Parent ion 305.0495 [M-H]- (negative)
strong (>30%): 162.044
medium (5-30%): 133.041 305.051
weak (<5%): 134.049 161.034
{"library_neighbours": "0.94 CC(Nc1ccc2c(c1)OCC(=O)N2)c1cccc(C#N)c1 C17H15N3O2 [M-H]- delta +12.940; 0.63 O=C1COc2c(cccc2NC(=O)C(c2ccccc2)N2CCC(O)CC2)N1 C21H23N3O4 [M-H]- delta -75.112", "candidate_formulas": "C15H12ClFN2O2 (-1.2 ppm), C9H12F5N2O2P (+3.7 ppm), C8H9ClF2N8O (+3.9 ppm); 73 CHNOPSFCl formulas within 10 ppm", "formula": "C15H12ClFN2O2", "precursor_ion": "C15H11ClFN2O2-", "groups": "lactam, aniline nitrogen, benzene ring, aryl fluoride, aryl chloride", "smiles": "O=C1COc2cc(NCc3ccc(F)c(Cl)c3)ccc2N1", "instrument": "Bruker timsTOF Pro 2", "collision_energy": "stepped 20/40/60 eV", "ccs": "176.1"}
